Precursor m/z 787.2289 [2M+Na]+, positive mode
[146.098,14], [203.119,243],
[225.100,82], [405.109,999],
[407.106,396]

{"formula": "C20H19ClN4O2", "fragments": "203.119 C12H15N2O+", "groups": "amide; tertiary amine; benzene ring; pyrrolidine; aryl chloride", "smiles": "NC(=O)C1(c2ccccc2)CCN(Cc2nc(-c3cccc(Cl)c3)no2)C1", "instrument": "Bruker timsTOF Pro 2", "collision_energy": "20/40/60 eV combined", "ccs": "265.2"}
